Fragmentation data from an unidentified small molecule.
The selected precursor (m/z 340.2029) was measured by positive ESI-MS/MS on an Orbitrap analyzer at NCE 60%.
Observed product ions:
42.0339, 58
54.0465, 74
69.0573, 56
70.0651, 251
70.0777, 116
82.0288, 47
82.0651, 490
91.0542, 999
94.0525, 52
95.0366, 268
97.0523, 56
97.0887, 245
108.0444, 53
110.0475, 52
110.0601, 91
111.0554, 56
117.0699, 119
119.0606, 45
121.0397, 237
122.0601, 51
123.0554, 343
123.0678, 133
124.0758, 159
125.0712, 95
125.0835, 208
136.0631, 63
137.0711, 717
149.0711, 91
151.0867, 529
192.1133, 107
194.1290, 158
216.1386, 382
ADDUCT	[M+H]+
FORMULA	C20H25N3O2
SMILES	c1cccc(CC(C)C(=O)N2CCN(c3ccncc3OC)CC2)c1
